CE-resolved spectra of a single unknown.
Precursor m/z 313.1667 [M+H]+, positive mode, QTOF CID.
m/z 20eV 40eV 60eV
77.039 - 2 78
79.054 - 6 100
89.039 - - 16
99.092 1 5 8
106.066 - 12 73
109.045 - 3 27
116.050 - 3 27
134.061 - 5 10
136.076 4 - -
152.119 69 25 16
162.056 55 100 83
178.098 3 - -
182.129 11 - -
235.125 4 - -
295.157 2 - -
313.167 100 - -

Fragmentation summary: 162.056 C9H8NO2+; 152.119 C8H14N3+; 116.050 C8H6N+; 106.066 C7H8N+. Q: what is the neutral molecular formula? C17H20N4O2. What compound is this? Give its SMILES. O=C(c1ccc(C2CC2)nc1O)N1CCCC(c2ccn[nH]2)C1.
